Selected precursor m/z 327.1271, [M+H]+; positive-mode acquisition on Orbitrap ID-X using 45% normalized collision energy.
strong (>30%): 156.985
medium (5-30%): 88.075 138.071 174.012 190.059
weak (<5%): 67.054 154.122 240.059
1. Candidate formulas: C9H19F5N4OS (-0.5 ppm), C17H18N4OS (-0.9 ppm), C17H24ClO2P (-1.3 ppm), C16H22O5S (+3.2 ppm), C13H21ClF2N2O3 (-3.2 ppm); 26 CHNOPSFCl formulas within 5 ppm
2. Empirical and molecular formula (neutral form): C17H18N4OS
3. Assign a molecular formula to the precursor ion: C17H19N4OS+
4. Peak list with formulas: 174.012 C8H4N3S+
5. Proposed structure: COc1ccc(CSc2ccc(-n3nc(C)cc3C)nn2)cc1
